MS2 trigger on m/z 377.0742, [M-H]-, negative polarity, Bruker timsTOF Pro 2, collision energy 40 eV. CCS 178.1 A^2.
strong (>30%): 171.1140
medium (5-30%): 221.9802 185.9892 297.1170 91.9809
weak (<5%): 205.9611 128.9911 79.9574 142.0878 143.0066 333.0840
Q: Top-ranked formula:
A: C15H20ClFN2O4S
Q: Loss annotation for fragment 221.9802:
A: C8H13NO2
Q: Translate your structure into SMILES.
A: CN(CC(=O)O)C1CCN(S(=O)(=O)Cc2ccc(F)c(Cl)c2)CC1
